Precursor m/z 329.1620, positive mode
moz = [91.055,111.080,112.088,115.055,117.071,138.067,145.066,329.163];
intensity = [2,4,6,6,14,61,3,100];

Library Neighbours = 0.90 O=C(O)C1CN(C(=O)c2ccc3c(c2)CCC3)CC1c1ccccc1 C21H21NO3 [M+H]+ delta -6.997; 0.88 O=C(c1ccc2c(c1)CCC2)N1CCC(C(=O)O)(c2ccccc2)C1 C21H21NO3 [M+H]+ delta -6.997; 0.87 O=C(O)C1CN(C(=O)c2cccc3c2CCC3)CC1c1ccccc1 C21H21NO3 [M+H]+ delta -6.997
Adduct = [M+H]+
Formula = C17H20N4O3
Fragments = 145.066 C10H9O+; 138.067 C6H8N3O+; 117.071 C9H9+; 115.055 C9H7+; 112.088 C5H10N3+
Diagnostic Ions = 91.055 = benzyl/tropylium
Rdbe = 10
Name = 4-[2-(1,3-dioxaindan-5-yl)pyrrolidine-1-carbonyl]-1,3-dimethyl-1H-pyrazol-5-amine
Smiles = Cc1nn(C)c(N)c1C(=O)N1CCCC1c1ccc2c(c1)OCO2
Instrument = Bruker timsTOF Pro 2
Collision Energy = stepped 20/40/60 eV
Ccs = 172.0
